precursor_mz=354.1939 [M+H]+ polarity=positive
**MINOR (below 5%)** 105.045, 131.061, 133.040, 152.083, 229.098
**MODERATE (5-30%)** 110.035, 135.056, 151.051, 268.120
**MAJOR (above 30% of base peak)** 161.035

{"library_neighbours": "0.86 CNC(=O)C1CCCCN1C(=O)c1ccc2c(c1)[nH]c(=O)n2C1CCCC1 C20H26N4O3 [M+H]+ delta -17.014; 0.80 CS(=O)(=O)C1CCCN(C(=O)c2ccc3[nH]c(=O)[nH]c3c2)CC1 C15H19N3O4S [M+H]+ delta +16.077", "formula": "C19H23N5O2", "smiles": "c1cc2c(cc1C(=O)Nc1cc(C(C)C)[nH]n1)[nH]c(=O)n2C1CCCC1", "instrument": "Orbitrap ID-X", "collision_energy": "NCE 60"}
